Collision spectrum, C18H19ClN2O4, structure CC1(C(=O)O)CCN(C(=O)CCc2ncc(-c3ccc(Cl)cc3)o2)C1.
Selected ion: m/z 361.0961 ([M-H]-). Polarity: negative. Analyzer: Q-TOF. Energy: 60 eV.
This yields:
[82.029]=152 C4H4NO-
[94.029]=317 C5H4NO-
[111.001]=642 C6H4Cl-
[128.072]=999 C6H10NO2-
[135.996]=41
[152.050]=44 C11H6N-
[154.007]=57
[178.006]=307 C9H5ClNO-
[188.027]=164 C11H7ClN-
[194.001]=39
[204.023]=89 C11H7ClNO-
[206.038]=88 C11H9ClNO-
